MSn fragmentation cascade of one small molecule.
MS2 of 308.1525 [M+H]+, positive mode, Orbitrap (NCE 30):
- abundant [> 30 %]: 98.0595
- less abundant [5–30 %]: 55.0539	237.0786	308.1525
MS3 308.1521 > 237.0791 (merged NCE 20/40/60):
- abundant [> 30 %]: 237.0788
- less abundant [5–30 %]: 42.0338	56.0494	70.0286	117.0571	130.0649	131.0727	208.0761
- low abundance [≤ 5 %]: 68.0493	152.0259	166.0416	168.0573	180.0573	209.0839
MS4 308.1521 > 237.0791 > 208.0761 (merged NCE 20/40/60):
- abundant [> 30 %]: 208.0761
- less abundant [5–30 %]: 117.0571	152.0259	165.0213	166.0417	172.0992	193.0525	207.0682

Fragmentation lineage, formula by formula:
C16H23ClN3O+ -(C4H9N)-> C12H14ClN2O+ -(CHO)-> C11H13ClN2+
{"formula": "C16H22ClN3O", "smiles": "Cc1ccc(Cl)cc1N1CCN(C(=O)N2CCCC2)CC1"}
